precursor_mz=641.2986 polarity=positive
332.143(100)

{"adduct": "[2M+Na]+", "formula": "C17H21F2NO2", "instrument": "Bruker timsTOF Pro 2", "collision_energy": "stepped 20/40/60 eV", "ccs": "249.2"}
